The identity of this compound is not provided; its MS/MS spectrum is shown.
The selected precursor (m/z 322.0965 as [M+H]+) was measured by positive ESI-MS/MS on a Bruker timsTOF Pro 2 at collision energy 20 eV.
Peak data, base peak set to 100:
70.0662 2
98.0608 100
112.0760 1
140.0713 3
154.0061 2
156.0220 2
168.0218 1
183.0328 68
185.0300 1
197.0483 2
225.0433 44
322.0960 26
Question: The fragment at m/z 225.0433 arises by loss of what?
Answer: C5H7NO
Question: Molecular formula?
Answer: C15H16ClN3O3
Question: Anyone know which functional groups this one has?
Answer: lactam, methoxy, benzene ring, aryl chloride
Question: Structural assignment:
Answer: COc1c(Cl)cccc1-c1noc(CC2CCCC(=O)N2)n1
